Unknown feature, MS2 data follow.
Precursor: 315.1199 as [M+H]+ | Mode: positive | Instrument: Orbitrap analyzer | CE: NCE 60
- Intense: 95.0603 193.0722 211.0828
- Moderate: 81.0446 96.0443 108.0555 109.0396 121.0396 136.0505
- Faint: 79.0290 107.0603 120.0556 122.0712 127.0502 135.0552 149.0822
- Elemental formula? C14H14N6O3
- Structure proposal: Cn1c(=O)c2c(ncn2CC(=O)Nc2ccncc2)n(C)c1=O
